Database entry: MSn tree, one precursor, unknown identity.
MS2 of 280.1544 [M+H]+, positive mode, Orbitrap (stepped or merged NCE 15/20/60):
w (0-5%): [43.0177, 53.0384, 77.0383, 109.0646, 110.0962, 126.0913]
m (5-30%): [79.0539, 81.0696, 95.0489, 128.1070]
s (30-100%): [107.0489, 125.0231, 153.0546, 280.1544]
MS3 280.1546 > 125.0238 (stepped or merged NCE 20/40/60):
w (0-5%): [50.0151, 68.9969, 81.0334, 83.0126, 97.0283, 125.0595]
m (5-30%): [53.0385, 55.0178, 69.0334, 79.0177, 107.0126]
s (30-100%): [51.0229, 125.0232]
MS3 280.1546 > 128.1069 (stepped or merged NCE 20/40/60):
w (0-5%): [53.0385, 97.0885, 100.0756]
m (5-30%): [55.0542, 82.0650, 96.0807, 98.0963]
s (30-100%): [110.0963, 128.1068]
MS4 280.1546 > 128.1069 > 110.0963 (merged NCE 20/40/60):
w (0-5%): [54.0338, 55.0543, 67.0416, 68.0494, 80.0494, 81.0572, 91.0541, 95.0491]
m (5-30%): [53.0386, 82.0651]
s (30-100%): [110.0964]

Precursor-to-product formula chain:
C15H22NO4+ -(C9H17NO)-> C6H5O3+
C15H22NO4+ -(C8H8O3)-> C7H14NO+ -(H2O)-> C7H12N+
formula	C15H21NO4
name	rac-4-{[(3aR,7aR)-octahydrofuro[3,2-b]pyridin-4-yl]methyl}-5-ethylfuran-2-carboxylic acid
smiles	CCc1oc(C(=O)O)cc1CN1CCCC2OCCC21
